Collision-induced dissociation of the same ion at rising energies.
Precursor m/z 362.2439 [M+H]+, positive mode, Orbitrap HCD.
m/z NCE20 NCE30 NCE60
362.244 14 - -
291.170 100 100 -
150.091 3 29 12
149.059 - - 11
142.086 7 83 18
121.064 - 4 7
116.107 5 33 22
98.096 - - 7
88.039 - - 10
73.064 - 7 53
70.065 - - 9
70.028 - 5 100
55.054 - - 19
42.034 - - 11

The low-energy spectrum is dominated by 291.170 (C16H23N2O3+), the high-energy spectrum by 70.028 (C3H4NO+).
Q: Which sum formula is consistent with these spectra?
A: C20H31N3O3
Q: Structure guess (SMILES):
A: COc1ccc(C(CNC(=O)N2CCOC(C)(C)C2)N2CCCC2)cc1
